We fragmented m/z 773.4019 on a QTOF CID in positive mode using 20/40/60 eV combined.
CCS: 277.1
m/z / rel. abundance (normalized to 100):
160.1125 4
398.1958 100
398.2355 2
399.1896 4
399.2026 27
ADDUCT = [2M+Na]+
FORMULA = C22H25N5O
GROUPS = amide; aniline nitrogen; benzene ring; pyridine; pyrrolidine; pyrazole
SMILES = Cc1c(C(=O)N(C)Cc2ccccc2N2CCCC2)cnn1-c1ccccn1
